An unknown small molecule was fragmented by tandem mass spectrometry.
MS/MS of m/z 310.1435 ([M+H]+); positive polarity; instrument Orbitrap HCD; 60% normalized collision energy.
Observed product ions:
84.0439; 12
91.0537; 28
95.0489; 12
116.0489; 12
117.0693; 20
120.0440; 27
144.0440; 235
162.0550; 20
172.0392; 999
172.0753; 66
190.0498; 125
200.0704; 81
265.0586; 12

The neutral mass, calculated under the [M+H]+ assumption, is 310.1435 - 1.0073 = 309.1362 Da.
18 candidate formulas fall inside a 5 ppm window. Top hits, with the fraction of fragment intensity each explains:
C19H19NO3 -0.9 ppm, 99%
C14H20ClN5O +1.9 ppm, 99%
C13H20N5O2P +2.5 ppm, 92%
C12H19N7OS -3.1 ppm, 99%
Equal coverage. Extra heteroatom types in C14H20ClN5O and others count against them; C19H19NO3 stands (-0.9 ppm, RDBE 11).
Main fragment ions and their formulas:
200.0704 C12H10NO2+, loss of C7H10O
190.0498 C10H8NO3+, loss of C9H12
172.0753 C11H10NO+, loss of C8H10O2
172.0392 C10H6NO2+, loss of C9H14O
144.0440 C9H6NO+, loss of C10H14O2
The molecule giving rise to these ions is CCOc1ccccc1N1C(=O)C2C3C=CC(C4CC34)C2C1=O (C19H19NO3).
